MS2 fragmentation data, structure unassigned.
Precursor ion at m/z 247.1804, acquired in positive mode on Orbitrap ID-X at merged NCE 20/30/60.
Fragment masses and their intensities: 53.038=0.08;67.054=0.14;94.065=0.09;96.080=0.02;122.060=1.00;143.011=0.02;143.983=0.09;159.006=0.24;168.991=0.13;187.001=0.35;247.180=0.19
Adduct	[M+H-H2O]+
Formula	C15H24N2O2
Smiles	C1CCCC(O)(CNC(=O)c2ccc(C)n2C)CC1
